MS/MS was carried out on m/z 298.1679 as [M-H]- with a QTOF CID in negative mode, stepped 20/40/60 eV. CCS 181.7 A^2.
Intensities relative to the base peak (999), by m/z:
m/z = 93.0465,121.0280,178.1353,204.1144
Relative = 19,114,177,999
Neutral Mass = 299.1746
Precursor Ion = C16H20N5O-
Fragments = 204.1144 C11H14N3O-, 178.1353 C10H16N3-, 121.0280 C5H3N3O-
Formula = C16H21N5O
Rdbe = 9
Groups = urea, pyridine, pyrazole
Smiles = O=C(Nc1cccnc1)Nc1cc(CC2CCCCC2)n[nH]1
Name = 3-[3-(cyclohexylmethyl)-1H-pyrazol-5-yl]-1-(pyridin-3-yl)urea
